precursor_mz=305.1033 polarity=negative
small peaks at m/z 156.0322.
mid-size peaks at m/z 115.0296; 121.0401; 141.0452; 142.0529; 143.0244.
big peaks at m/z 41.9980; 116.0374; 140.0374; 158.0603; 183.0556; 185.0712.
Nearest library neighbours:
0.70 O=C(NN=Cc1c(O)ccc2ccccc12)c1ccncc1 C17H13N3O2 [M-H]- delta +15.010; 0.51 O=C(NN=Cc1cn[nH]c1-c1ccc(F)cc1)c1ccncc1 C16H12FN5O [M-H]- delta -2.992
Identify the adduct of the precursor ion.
[M-H]-
Neutral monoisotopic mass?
306.1117
Formula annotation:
C17H14N4O2
Give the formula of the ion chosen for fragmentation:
C17H13N4O2-
What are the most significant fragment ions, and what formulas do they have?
183.0556 C11H7N2O-, 140.0374 C9H4N2-, 41.9980 CNO-
Output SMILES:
c1cc(C(=O)NN=Cc2c[nH]c3ccc(C(C)=O)cc23)ccn1
Instrument:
Orbitrap ID-X
CE:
60% (normalized)
